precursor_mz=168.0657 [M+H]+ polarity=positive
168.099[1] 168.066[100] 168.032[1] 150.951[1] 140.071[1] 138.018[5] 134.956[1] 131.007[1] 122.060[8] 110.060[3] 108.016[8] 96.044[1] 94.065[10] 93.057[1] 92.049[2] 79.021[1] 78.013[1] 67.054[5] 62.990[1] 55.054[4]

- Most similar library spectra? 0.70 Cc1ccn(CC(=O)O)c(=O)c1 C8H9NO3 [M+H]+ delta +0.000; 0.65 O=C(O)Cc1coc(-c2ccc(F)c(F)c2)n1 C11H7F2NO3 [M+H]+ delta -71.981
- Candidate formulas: C8H9NO3 (+1.1 ppm), C6H11F2NS (+2.4 ppm)
- Determine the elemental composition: C8H9NO3
- Assign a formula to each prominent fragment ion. 138.018 C6H4NO3+; 122.060 C7H8NO+; 94.065 C6H8N+
- In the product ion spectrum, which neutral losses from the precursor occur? CH2O2 (formic acid (or H2O + CO)) to 122.060
- Deduced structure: O=C(O)c1coc(CC2CC2)n1
- MS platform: Orbitrap ID-X
- Collision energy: NCE 20
